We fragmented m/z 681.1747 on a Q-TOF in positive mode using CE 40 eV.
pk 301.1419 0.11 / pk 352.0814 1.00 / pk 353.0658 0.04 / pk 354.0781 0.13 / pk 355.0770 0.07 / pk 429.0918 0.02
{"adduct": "[2M+Na]+", "neutral_mass": "329.0931", "formula": "C17H16ClN3O2", "precursor_ion": "C34H32Cl2N6NaO4+"}
